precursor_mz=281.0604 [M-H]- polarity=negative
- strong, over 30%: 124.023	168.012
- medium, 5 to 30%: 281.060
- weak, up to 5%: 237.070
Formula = C12H14N2O4S
Fragments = 237.070 C11H13N2O2S-, 168.012 C7H6NO2S-, 124.023 C6H6NS-
Rdbe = 7
Smiles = N1(C(=O)c2csc(C3CC3)n2)CCOCC1C(=O)O
Name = 4-(2-cyclopropyl-1,3-thiazole-4-carbonyl)morpholine-3-carboxylic acid
Instrument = Bruker timsTOF Pro 2
Collision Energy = 20 eV
Ccs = 169.0
